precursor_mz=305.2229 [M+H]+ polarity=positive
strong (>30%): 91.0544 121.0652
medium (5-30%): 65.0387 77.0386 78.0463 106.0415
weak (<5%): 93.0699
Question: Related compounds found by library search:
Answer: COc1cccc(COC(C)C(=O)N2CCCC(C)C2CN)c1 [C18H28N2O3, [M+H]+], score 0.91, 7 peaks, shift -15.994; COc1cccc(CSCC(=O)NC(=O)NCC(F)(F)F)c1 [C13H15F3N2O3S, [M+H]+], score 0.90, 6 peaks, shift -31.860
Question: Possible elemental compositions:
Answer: C18H28N2O2 (+1.8 ppm), C17H33ClO2 (-4.2 ppm), C13H29ClN6 (+4.6 ppm); 9 CHNOPSFCl formulas within 10 ppm
Question: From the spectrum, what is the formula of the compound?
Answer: C18H28N2O2
Question: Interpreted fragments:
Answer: 121.0652 C8H9O+, 106.0415 C7H6O+, 91.0544 C7H7+, 78.0463 C6H6+, 77.0386 C6H5+
Question: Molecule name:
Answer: 2-{[(3-methoxyphenyl)methyl](methyl)amino}-N-(2-methylcyclohexyl)acetamide
Question: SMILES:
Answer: COc1cccc(CN(C)CC(=O)NC2CCCCC2C)c1
Question: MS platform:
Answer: Bruker timsTOF Pro 2
Question: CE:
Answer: 60 eV
Question: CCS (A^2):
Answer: 180.6
